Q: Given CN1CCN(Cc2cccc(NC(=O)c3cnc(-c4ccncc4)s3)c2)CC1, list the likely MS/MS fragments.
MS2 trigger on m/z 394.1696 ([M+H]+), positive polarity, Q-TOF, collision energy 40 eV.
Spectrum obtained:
70.066:3 99.092:14 132.045:100 162.038:10 175.033:3 190.033:8 294.071:21
Collision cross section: 202.2
